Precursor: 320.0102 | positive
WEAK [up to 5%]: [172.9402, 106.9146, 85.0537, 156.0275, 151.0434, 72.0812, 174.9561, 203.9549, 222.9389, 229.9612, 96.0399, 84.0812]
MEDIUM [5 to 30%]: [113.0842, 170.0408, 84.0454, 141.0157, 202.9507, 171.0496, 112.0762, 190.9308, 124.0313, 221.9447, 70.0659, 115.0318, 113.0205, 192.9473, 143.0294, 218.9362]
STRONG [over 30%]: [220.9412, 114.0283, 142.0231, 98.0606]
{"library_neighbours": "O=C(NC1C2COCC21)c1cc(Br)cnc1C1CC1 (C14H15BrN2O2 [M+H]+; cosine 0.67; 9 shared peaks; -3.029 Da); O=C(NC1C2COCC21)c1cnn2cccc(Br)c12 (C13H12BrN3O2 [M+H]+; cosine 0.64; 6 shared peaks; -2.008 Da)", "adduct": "[M+H]+", "formula": "C12H12BrF2NO2", "precursor_ion": "C12H13BrF2NO2+", "groups": "amide; benzene ring; aryl fluoride; aryl bromide", "smiles": "O=C(COc1c(F)cc(F)cc1Br)NCC1CC1", "instrument": "Bruker timsTOF Pro 2", "collision_energy": "40 eV"}
